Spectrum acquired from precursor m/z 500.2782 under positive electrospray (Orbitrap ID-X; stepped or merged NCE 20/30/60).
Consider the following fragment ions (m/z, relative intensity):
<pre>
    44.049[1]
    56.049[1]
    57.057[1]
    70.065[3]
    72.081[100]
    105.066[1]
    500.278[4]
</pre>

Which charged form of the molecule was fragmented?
[M+H]+
Exact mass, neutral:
499.2696
Precursor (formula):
C28H34N7O2+
Main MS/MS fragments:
72.081 C4H10N+; 70.065 C4H8N+
Which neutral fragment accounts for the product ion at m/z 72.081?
C24H24N6O2
Proposed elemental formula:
C28H33N7O2
Write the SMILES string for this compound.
c1(Nc2nccc(-c3cn(C)c4ccccc34)n2)cc(NC(=O)C=C)c(N(C)CCN(C)C)cc1OC
Best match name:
osimertinib
